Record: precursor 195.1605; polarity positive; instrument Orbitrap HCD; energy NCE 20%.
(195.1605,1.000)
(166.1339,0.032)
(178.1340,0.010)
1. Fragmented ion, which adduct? [M+H]+
2. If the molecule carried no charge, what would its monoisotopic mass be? 194.1531
3. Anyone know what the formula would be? C10H18N4
4. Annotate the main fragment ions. 166.1339 C9H16N3+
5. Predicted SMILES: CC(C)c1nnc2n1CC(CN)CC2
